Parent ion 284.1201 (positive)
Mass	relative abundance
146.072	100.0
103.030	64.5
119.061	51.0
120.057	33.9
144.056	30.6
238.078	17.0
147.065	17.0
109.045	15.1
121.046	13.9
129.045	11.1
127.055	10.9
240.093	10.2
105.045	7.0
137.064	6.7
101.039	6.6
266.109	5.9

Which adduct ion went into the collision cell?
[M+H]+
Formula:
C16H14FN3O
Can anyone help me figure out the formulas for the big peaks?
238.078 C14H9FN3+; 146.072 C8H8N3+; 121.046 C8H6F+; 119.061 C7H7N2+; 109.045 C7H6F+
2D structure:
N#Cc1ccc(N2CCOC(c3ccc(F)cc3)C2)nc1
Instrument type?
Bruker timsTOF Pro 2
CE:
40 eV
CCS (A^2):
170.5
